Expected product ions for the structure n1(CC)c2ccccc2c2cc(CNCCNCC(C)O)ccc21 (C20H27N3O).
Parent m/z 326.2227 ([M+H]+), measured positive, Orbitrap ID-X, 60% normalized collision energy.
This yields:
Intermediate:
180.081 / 193.089
Dominant:
208.112
